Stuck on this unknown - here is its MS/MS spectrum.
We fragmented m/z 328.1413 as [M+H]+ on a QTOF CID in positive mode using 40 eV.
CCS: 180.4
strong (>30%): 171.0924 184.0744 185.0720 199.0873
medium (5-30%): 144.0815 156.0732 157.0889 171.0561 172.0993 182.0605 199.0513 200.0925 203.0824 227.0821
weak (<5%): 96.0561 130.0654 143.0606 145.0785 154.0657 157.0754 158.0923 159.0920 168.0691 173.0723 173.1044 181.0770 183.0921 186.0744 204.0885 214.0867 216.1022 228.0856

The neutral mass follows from [M+H]+ as 328.1413 - 1.0073 = 327.1340 Da.
Q: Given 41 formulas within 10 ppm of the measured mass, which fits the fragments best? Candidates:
C13H18FN5O4 -0.8 ppm, 44%
C16H17N5O3 +2.7 ppm, 66%
C11H15F2N9O -8.4 ppm, 63%
C21H17N3O -9.6 ppm, 57%
No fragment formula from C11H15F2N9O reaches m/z 199.0513, yet C16H17N5O3 explains it as C11H7N2O2+.
Taking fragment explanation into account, C16H17N5O3 ranks highest (+2.7 ppm; RDBE 11).
Can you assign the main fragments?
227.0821 C13H11N2O2+, loss of C3H7N3O
199.0873 C12H11N2O+, loss of C4H7N3O2
199.0513 C11H7N2O2+, loss of C5H11N3O
185.0720 C11H9N2O+, loss of C5H9N3O2
171.0924 C11H11N2+, loss of C5H7N3O3
Each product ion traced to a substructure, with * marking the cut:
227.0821 *C(=O)c1c(NC(=O)C(*)C)c2ccccc2n1C
199.0873 *c1c(NC(=O)C(*)C)c2ccccc2n1C
199.0513 *C(=O)Nc1c(C(*)=O)n(C)c2ccccc12
Solution: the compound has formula C16H17N5O3 and SMILES COC(=O)c1c(NC(=O)C(C)n2cncn2)c2ccccc2n1C.
